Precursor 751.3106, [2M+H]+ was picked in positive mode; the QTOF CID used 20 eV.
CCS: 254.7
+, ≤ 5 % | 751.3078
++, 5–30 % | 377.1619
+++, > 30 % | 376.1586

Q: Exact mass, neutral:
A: 375.1507
Q: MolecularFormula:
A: C18H19F2N5O2
